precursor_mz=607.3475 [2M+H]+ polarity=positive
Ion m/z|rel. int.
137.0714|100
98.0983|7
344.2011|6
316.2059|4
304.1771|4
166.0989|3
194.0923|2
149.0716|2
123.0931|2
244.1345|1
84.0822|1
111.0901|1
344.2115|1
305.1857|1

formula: C15H21N5O2
fragments: 304.1771 C15H22N5O2+, 137.0714 C7H9N2O+, 98.0983 C6H12N+
smiles: Cc1nn(C)c(C)c1C(=O)N1CCCCCC1c1ncon1
instrument: Bruker timsTOF Pro 2
collision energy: 60 eV
ccs: 234.3
